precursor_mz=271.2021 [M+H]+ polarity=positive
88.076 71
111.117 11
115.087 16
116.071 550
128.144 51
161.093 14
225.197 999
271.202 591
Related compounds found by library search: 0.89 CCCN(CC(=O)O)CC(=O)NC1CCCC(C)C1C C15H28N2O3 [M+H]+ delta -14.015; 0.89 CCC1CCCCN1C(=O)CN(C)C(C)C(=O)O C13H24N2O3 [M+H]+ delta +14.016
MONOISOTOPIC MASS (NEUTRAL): 270.1943
State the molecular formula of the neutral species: C14H26N2O3
Assign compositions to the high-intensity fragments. 225.197 C13H25N2O+, 128.144 C8H18N+, 116.071 C5H10NO2+, 88.076 C4H10NO+
Which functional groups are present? carboxylic acid, amide, tertiary amine
Suggested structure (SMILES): CC1CCCC(NC(=O)CN(C)C(C)C(=O)O)C1C
Molecule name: 2-({[(2,3-dimethylcyclohexyl)carbamoyl]methyl}(methyl)amino)propanoic acid
Instrument: Bruker timsTOF Pro 2
Which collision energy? 20 eV
Collision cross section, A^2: 171.3
